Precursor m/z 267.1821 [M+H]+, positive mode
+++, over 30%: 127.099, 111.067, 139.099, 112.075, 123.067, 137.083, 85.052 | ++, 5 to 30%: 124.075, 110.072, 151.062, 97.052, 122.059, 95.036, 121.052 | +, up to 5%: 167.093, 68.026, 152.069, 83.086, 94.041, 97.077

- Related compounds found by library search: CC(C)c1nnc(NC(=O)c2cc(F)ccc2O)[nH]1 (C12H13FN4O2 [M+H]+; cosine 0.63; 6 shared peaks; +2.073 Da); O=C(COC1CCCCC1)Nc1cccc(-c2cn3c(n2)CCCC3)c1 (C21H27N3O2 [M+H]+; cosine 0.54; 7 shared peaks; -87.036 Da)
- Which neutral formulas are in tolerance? C13H22N4O2 (+2.1 ppm), C10H23FN4O3 (-2.2 ppm), C11H27N2O3P (-4.2 ppm), C8H23ClN8 (+5.3 ppm), C12H26O6 (+7.1 ppm); 6 CHNOPSFCl formulas within 10 ppm
- What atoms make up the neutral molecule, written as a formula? C13H22N4O2
- Note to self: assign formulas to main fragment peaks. 139.099 C6H11N4+, 137.083 C6H9N4+, 127.099 C5H11N4+, 124.075 C7H10NO+, 123.067 C5H7N4+, 112.075 C6H10NO+, 111.067 C4H7N4+, 85.052 C2H5N4+
- Substance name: 2-(cyclohexyloxy)-N-[5-(propan-2-yl)-4H-1,2,4-triazol-3-yl]acetamide
- Which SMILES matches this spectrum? CC(C)c1nnc(NC(=O)COC2CCCCC2)[nH]1
- Which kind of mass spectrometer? Bruker timsTOF Pro 2
- Collision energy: 60 eV
- CCS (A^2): 172.4
